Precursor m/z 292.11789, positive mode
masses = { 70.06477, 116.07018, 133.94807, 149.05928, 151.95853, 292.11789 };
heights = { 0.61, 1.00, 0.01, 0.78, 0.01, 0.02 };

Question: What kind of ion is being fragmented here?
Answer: [M+H]+
Question: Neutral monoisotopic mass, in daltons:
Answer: 291.1107
Question: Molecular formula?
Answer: C15H17NO5
Question: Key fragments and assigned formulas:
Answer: 149.05928 C9H9O2+; 116.07018 C5H10NO2+; 70.06477 C4H8N+
Question: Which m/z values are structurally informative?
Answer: 70.06477 = pyrrolinium (proline/pyrrolidine immonium)
Question: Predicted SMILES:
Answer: O=C(O)C1CCCN1C(=O)Cc1ccc2c(c1)OCCO2
Question: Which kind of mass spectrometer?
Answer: Orbitrap ID-X
Question: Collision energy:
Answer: NCE 30%
